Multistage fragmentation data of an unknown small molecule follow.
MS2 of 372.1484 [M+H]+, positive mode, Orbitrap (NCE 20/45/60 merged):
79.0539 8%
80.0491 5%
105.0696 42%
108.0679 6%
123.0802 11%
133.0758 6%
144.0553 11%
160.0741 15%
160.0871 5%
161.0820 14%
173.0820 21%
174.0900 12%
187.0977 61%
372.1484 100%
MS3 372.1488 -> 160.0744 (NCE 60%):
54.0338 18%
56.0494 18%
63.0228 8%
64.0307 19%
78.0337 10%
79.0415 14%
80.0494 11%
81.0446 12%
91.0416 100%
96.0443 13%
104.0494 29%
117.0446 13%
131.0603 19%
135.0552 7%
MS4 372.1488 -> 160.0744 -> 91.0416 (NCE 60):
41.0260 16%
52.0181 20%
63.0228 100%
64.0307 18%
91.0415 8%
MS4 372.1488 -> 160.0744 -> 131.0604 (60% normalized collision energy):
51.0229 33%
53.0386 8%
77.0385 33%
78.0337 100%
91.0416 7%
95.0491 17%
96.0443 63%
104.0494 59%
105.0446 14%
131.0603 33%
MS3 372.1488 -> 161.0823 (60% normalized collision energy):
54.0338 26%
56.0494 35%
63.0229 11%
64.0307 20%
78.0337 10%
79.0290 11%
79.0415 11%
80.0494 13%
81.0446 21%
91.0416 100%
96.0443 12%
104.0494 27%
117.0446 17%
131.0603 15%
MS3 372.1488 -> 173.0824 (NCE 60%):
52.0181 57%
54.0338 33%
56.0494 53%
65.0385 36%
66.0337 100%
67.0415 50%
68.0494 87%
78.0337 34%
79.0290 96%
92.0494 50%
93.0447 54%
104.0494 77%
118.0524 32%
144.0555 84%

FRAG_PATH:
C18H22N5O2S+ -(C10H14NO2S)-> C8H8N4+ -(HN2)-> C8H7N2+
C18H22N5O2S+ -(C10H13NO2S)-> C8H9N4+
C18H22N5O2S+ -(C9H13NO2S)-> C9H9N4+
- What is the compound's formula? C18H21N5O2S
- Annotation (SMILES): Cc1ccc(C)c(S(=O)(=O)NCCNc2ccc(-n3cccc3)nn2)c1
- Library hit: N-(2-((6-(1H-pyrrol-1-yl)pyridazin-3-yl)amino)ethyl)-2,5-dimethylbenzenesulfonamide
